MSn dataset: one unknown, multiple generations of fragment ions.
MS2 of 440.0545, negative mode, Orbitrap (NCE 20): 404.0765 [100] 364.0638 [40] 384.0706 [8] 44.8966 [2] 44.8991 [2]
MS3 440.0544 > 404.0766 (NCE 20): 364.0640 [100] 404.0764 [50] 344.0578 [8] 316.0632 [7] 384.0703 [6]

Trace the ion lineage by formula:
C20H15Cl2F3N3O- -(ClH)-> C20H14ClF3N3O-
{"adduct": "[M+Cl]-", "formula": "C20H15ClF3N3O", "smiles": "N#Cc1ccc(C2(C3CC3)c3cc(Cl)ccc3NC(=O)N2CC(F)(F)F)cc1"}
